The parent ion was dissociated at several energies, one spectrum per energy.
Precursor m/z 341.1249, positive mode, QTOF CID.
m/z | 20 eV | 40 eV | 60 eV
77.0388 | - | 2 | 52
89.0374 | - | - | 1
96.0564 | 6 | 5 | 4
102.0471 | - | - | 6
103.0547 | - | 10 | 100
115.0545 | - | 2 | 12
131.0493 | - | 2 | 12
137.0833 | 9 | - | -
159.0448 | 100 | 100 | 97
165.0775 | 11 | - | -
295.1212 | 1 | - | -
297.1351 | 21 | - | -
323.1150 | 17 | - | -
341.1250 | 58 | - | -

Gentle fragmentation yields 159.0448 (C10H7O2+) as the main ion, while stronger fragmentation makes 103.0547 (C8H7+) the main ion.
Adduct	[M+H]+
Formula	C17H16N4O4
Name	3-methyl-7-(3-methyl-1-benzofuran-2-carbonyl)-5H,6H,7H,8H-[1,2,4]triazolo[4,3-a]pyrazine-6-carboxylic acid
Smiles	c1(C)c(C(=O)N2Cc3nnc(C)n3CC2C(=O)O)oc2ccccc12
